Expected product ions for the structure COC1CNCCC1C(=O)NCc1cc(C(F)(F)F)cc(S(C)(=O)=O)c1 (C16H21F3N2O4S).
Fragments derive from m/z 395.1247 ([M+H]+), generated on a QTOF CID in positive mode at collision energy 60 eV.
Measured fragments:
82.066=100
237.020=27
80.050=12
158.035=7
110.060=6
84.082=2
